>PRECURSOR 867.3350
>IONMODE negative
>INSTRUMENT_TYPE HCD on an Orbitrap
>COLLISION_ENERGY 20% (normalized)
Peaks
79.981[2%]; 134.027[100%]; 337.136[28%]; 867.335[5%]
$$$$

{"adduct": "[M-H]-", "formula": "C40H52F4N6O9S", "smiles": "CCC1C2CN(C(=O)C(C(C)(C)C)NC(=O)OC3CC3CCCCC(F)(F)c3nc4ccc(OC)cc4nc3O2)C1C(=O)NC1(C(=O)NS(=O)(=O)C2(C)CC2)CC1C(F)F", "name": "Voxilaprevir"}
